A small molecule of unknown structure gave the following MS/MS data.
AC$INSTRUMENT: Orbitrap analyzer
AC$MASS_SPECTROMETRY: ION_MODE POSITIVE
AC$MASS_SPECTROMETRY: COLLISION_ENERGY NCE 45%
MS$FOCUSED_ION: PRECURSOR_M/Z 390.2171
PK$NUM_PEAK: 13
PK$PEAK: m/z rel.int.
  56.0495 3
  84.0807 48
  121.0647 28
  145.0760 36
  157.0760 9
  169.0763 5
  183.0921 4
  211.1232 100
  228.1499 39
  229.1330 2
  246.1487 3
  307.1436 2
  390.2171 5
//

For [M+H]+ the neutral molecule weighs 390.2171 - 1.0073 = 389.2098.
Candidate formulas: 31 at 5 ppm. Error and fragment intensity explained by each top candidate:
C19H28ClN7 +0.9 ppm, 100%
C24H27N3O2 -1.3 ppm, 100%
C17H24FN9O +2.7 ppm, 99%
Coverage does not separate C24H27N3O2 from C19H28ClN7; the formula is C24H27N3O2 (-1.3 ppm, RDBE 13).
Formulas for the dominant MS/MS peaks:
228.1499 C14H18N3+, loss of C10H10O2
211.1232 C14H15N2+, loss of C10H13NO2
183.0921 C12H11N2+, loss of C12H17NO2
169.0763 C11H9N2+, loss of C13H19NO2
157.0760 C10H9N2+, loss of C14H19NO2
145.0760 C9H9N2+, loss of C15H19NO2
121.0647 C8H9O+, loss of C16H19N3O; methoxybenzyl
84.0807 C5H10N+, loss of C19H18N2O2; tetrahydropyridinium (piperidine type)
Pretty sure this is R-IMPP, C24H27N3O2, SMILES COc1ccc(CCC(=O)N(c2nccc3ccccc23)C2CCCNC2)cc1.
